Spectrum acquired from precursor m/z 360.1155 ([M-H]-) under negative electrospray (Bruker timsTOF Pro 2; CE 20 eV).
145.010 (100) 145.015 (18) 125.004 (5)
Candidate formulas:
C12H19N5O8 (-1.6 ppm), C18H17F2N3O3 (-2.8 ppm), C12H22ClF2N3O5 (+3.2 ppm), C17H25Cl2NO3 (+4.5 ppm), C10H16FN9O5 (-8.5 ppm); 89 CHNOPSFCl formulas within 10 ppm
Neutral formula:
C18H17F2N3O3
Deduced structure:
Cc1cnccc1CNC(=O)N1CC2Oc3c(F)ccc(F)c3OC2C1
